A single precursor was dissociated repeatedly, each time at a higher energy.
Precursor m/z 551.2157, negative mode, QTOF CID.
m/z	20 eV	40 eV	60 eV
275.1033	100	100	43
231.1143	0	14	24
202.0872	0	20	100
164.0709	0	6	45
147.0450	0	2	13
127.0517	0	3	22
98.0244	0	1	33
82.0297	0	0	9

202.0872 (C12H12NO2-) becomes the base peak at high energy, while 275.1033 (C14H15N2O4-) holds that role at low energy.
Precursor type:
[2M-H]-
Top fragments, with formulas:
275.1033 C14H15N2O4-; 231.1143 C13H15N2O2-; 202.0872 C12H12NO2-; 164.0709 C9H10NO2-; 147.0450 C9H7O2-; 127.0517 C5H7N2O2-; 98.0244 C4H4NO2-
Formula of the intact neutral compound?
C14H16N2O4
Can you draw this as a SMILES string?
O=C1CC(C(=O)NC(Cc2ccccc2)C(=O)O)CN1
Annotated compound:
(2R)-2-[(5-oxopyrrolidin-3-yl)formamido]-3-phenylpropanoic acid
